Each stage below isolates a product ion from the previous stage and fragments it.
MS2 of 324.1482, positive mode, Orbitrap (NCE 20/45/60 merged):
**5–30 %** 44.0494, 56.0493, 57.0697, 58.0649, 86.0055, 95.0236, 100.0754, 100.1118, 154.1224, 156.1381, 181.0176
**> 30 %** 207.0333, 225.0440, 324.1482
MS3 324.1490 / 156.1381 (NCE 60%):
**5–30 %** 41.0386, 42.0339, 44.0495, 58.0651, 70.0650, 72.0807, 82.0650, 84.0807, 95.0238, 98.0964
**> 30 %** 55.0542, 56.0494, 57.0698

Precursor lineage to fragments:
C14H22N5O2S+, minus C5H4N4OS gives C9H18NO+
Determine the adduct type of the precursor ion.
[M+H]+
Give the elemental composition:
C14H21N5O2S
What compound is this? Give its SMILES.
CC(C)CN1CCOC(CNc2nnc(-c3ccon3)s2)C1
